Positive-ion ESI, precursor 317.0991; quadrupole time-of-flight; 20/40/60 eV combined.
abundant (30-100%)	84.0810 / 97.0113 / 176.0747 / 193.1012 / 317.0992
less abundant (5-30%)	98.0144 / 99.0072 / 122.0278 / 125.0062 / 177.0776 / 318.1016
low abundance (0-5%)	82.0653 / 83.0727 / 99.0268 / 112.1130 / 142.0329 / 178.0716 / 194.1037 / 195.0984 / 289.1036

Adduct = [M+H]+
Formula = C13H20N2O3S2
Fragments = 193.1012 C7H17N2O2S+, 176.0747 C7H14NO2S+, 122.0278 C3H8NO2S+, 97.0113 C5H5S+, 84.0810 C5H10N+
Smiles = c1csc(CC(=O)NC2CCN(S(=O)(=O)CC)CC2)c1
